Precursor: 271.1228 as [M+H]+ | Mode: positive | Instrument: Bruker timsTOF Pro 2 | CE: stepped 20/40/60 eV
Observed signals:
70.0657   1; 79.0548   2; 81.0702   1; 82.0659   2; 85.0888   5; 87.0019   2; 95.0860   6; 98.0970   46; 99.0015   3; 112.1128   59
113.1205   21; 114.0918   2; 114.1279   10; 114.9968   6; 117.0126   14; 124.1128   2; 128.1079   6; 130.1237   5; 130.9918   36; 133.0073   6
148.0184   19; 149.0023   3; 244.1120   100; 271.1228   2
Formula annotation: C11H18N4O2S. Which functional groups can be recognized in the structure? nitrile, sulfonamide, imidazole. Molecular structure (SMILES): CCCC(C#N)(CCC)NS(=O)(=O)c1c[nH]cn1. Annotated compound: N-(1-cyano-1-propylbutyl)-1H-imidazole-4-sulfonamide.
